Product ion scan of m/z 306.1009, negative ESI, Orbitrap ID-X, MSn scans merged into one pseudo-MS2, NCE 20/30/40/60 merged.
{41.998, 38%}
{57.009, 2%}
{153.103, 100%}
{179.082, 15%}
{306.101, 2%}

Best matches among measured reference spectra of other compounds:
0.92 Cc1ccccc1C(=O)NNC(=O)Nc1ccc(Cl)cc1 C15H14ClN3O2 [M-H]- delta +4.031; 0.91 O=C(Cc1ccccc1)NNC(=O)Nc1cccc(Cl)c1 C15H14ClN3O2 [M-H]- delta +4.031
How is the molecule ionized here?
[M-H]-
What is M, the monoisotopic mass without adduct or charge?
307.1088
Candidate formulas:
C15H18ClN3O2 (-1.9 ppm), C9H18F4N3O2P (+2.9 ppm), C8H18ClN9S (-4.1 ppm); 20 CHNOPSFCl formulas within 5 ppm
Give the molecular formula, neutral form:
C15H18ClN3O2
Formula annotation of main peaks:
179.082 C9H11N2O2-, 153.103 C8H13N2O-, 41.998 CNO-
In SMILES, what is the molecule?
O=C(NNC(=O)C1C2CCCCC21)Nc1ccc(Cl)cc1
